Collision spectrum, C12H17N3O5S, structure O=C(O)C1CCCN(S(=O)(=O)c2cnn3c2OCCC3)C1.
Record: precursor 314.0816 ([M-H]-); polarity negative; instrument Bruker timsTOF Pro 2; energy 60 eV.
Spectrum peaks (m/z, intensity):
- > 30 %: 93.0466 [C5H5N2-]
- 5–30 %: 63.9637 [O2S-] 64.9721 [HO2S-] 67.0306 [C3H3N2-] 77.9661 [NO2S-] 123.0563 [C6H7N2O-]
- ≤ 5 %: 65.9992 [C3NO-] 66.0357 [C4H4N-] 82.0169 [C3H2N2O-] 91.0309 [C5H3N2-] 95.0242 [C4H3N2O-]
